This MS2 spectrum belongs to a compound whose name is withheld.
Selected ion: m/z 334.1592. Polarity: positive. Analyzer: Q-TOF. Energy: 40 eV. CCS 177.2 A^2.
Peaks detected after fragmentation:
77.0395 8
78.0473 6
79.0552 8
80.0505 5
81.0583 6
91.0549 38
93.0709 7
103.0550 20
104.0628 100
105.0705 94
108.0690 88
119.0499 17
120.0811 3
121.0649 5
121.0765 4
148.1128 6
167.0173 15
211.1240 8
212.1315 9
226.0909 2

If [M+H]+ is correct, the neutral compound is 334.1592 - 1.0073 = 333.1519 Da.
Formula: C17H23N3O2S, +2.5 ppm, RDBE 8 (one of 48 candidates at 10 ppm).
With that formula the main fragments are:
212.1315 C14H16N2+, loss of C3H8NO2S
167.0173 C8H7O2S+, loss of C9H17N3
108.0690 C6H8N2+, loss of C11H16NO2S
105.0705 C8H9+, loss of C9H15N3O2S
104.0628 C8H8+, loss of C9H16N3O2S
103.0550 C8H7+, loss of C9H17N3O2S
91.0549 C7H7+, loss of C10H17N3O2S; benzyl/tropylium
79.0552 C6H7+, loss of C11H17N3O2S
77.0395 C6H5+, loss of C11H19N3O2S; phenyl
Annotation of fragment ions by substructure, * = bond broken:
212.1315 *Cc1ccc(CNc2cccc(C)n2)cc1
167.0173 *Cc1ccc(CS(*)(=O)=O)cc1
108.0690 *Nc1cccc(C)n1
105.0705 *Cc1ccc(C*)cc1
The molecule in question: 1-(4-{[(6-methylpyridin-2-yl)amino]methyl}phenyl)-N-(propan-2-yl)methanesulfonamide (C17H23N3O2S), SMILES Cc1cccc(NCc2ccc(CS(=O)(=O)NC(C)C)cc2)n1.
